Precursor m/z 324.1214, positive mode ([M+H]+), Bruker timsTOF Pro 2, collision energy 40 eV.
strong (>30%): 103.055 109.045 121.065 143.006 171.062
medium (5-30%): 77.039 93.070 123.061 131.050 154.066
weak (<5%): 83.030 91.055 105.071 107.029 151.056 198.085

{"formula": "C17H16F3NO2", "smiles": "CC(NC(=O)Cc1cccc(F)c1)c1cccc(OC(F)F)c1", "name": "N-{1-[3-(difluoromethoxy)phenyl]ethyl}-2-(3-fluorophenyl)acetamide"}
